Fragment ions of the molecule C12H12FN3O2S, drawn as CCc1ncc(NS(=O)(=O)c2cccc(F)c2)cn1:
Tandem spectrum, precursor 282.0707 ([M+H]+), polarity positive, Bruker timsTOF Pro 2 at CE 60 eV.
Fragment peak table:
**large (>30%)** 95.0609 122.0723
**medium (5-30%)** 81.0447 108.0571
**small (<5%)** 67.0293 68.0380 68.0488 108.0530
Collision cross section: 162.9
